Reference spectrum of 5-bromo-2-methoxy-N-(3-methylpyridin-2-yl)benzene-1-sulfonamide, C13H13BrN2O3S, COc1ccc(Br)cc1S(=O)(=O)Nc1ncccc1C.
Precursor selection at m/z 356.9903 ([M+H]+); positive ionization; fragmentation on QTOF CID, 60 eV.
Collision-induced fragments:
DOMINANT [>30%] at m/z 80.0495 [C5H6N+] 81.0572 108.0682 [C6H8N2+].
INTERMEDIATE [5-30%] at m/z 78.0465 [C6H6+] 91.0417 [C6H5N+] 107.0606 [C6H7N2+] 154.9497 [C6H4Br+].
